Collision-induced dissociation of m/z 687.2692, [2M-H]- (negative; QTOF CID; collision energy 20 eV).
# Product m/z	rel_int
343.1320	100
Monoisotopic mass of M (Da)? 344.1386. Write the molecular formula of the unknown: C19H16N6O.
